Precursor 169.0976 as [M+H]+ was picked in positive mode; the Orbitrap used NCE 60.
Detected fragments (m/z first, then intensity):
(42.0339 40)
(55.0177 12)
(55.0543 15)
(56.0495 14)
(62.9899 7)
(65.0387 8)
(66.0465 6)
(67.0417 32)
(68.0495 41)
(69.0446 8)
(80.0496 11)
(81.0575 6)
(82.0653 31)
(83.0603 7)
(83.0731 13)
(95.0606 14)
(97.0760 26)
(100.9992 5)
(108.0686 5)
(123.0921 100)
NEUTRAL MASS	168.0899
PRECURSOR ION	C8H13N2O2+
NEUTRAL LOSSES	CH2O2 (formic acid (or H2O + CO)) to 123.0921, C3H6O2 (C3H6O2 (methyl acetate or propionic acid)) to 95.0606
FORMULA	C8H12N2O2
RDBE	4
SMILES	Cc1n[nH]c(C)c1C(C)C(=O)O
NAME	2-(3,5-dimethyl-1H-pyrazol-4-yl)propanoic acid
